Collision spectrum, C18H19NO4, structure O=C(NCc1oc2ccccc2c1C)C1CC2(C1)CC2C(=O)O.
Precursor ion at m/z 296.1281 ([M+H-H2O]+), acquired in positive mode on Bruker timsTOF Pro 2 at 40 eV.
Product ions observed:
m/z;intensity
91.055;8
115.055;10
117.071;8
127.055;4
145.065;100
160.076;7
